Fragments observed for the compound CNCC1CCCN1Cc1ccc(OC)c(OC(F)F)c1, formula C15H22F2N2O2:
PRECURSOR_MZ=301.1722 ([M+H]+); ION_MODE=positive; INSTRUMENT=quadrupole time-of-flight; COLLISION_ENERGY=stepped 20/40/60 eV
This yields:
(94.0420 7) (105.0343 2) (122.0371 12) [C7H6O2+] (125.0405 9) (137.0606 42) [C8H9O2+] (187.0572 100) [C9H9F2O2+] (270.1304 25) [C14H18F2NO2+] (301.1723 13) [C15H23F2N2O2+]
CCS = 165.8
